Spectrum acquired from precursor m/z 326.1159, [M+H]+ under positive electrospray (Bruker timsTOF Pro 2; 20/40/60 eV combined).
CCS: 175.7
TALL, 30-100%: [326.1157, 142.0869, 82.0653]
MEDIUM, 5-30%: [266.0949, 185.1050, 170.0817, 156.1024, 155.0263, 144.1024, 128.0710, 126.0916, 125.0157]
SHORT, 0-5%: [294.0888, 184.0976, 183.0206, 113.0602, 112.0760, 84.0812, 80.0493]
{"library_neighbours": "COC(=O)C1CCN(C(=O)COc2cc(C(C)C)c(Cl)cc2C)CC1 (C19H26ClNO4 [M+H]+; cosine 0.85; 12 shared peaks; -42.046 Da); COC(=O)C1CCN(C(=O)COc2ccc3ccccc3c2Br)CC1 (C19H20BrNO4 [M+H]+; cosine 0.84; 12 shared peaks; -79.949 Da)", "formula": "C16H20ClNO4", "fragments": "185.1050 C9H15NO3+, 142.0869 C7H12NO2+, 82.0653 C5H8N+", "diagnostic_ions": "125.0157 = chlorobenzyl; 84.0812 = tetrahydropyridinium (piperidine type)", "smiles": "COC(=O)C1CCN(C(=O)COc2c(C)cccc2Cl)CC1"}
